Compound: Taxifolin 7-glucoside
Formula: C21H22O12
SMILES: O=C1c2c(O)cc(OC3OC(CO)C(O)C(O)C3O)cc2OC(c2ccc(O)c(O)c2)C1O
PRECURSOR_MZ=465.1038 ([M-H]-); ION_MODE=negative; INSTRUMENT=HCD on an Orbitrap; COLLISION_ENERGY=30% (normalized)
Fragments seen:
| m/z | rel. int. | ion |
|---|---|---|
| 125.0245 | 33 | C6H5O3- |
| 151.0039 | 6 | C7H3O4- |
| 177.0196 | 22 | C9H5O4- |
| 178.9990 | 13 | C8H3O5- |
| 181.0145 | 9 | C8H5O5- |
| 259.0619 | 7 | C14H11O5- |
| 275.0569 | 43 | C14H11O6- |
| 285.0414 | 85 | C15H9O6- |
| 299.0572 | 16 | C16H11O6- |
| 303.0521 | 100 | C15H11O7- |
| 341.0536 | 10 | C14H13O10- |
| 343.0685 | 13 | C14H15O10- |
